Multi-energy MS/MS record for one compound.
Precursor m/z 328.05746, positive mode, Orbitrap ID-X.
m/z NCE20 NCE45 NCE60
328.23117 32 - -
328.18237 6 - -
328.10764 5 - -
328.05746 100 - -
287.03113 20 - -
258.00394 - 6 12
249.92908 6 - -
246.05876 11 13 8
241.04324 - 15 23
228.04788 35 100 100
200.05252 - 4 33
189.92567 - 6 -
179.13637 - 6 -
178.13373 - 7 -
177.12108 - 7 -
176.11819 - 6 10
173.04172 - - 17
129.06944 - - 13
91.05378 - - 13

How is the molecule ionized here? [M+H]+
What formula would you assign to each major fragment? 287.03113 C14H11N2OS2+, 258.00394 C13H8NOS2+, 241.04324 C13H9N2OS+, 91.05378 C7H7+
Molecular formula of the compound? C16H13N3OS2
Proposed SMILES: CC1=Nn2c(nc3cc(-c4ccc(C)cc4)sc3c2=O)SC1
Proposed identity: 3-methyl-8-(4-methylphenyl)-2H,6H-thieno[3',2':4,5]pyrimido[2,1-b][1,3,4]thiadiazin-6-one
